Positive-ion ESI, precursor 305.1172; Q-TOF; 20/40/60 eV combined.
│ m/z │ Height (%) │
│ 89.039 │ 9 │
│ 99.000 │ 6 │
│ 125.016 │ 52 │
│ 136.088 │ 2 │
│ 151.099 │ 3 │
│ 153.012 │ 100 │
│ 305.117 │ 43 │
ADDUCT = [M+H]+
FORMULA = C15H17ClN4O
FRAGMENTS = 153.012 C8H6ClO+; 125.016 C7H6Cl+; 89.039 C7H5+
SMILES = Cc1ccc(C(=O)N2CCCCC2c2nc[nH]n2)cc1Cl
NAME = 1-(3-chloro-4-methylbenzoyl)-2-(1H-1,2,4-triazol-3-yl)piperidine
